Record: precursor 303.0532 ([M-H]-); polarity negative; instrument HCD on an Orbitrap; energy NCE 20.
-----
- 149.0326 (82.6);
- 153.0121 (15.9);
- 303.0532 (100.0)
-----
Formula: C11H11F3N4OS
Smiles: Cc1cc(C(F)(F)F)nn1CCC(=O)Nc1nccs1
